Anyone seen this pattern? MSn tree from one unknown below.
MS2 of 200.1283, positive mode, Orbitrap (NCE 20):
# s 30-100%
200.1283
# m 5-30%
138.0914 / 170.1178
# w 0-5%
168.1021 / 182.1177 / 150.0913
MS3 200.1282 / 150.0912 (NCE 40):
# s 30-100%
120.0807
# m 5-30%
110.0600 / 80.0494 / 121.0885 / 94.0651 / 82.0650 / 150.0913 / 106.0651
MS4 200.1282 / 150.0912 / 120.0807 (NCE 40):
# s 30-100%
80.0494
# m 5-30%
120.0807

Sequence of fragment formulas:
C10H18NO3+, minus CH6O2 gives C9H12NO+, minus CH2O gives C8H10N+
Precursor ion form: [M+H]+
What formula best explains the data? C10H17NO3
Give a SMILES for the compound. COCC1(CO)C(=O)C2CCN1CC2
State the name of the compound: 2-(Hydroxymethyl)-2-(methoxymethyl)-1-azabicyclo(2.2.2)octan-3-one
